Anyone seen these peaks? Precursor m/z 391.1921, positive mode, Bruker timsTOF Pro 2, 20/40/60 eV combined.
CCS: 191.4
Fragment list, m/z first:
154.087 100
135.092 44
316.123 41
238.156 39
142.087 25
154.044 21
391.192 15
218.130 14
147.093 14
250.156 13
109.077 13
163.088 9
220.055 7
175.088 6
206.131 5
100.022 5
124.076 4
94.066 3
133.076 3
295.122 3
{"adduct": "[M+H]+", "neutral_mass": "390.1838", "formula": "C18H26N6O2S", "fragments": "316.123 C15H18N5OS+, 154.087 C8H12NO2+, 135.092 C8H11N2+", "smiles": "COCCN1C(=O)CC(CNc2nc(C3CC3)ns2)C1c1cnn(C)c1C"}
